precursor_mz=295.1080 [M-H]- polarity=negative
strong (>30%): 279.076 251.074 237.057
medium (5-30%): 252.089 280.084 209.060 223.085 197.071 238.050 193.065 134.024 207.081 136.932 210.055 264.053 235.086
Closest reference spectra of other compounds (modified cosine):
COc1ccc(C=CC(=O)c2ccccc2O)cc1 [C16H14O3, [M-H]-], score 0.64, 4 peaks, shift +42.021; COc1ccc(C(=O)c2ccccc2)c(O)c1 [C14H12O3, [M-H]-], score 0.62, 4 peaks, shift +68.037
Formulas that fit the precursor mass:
C15H18F2N2S (-2.0 ppm), C17H16N2O3 (-2.8 ppm), C17H19ClF2 (+3.2 ppm); 17 CHNOPSFCl formulas within 5 ppm
Q: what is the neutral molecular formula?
C17H16N2O3
How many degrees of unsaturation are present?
11
Functional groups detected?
phenol, methoxy, benzene ring, pyrazole
SMILES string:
COc1ccc(-c2c(-c3ccc(O)cc3O)n[nH]c2C)cc1
Instrument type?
Orbitrap ID-X
Which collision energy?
NCE 60
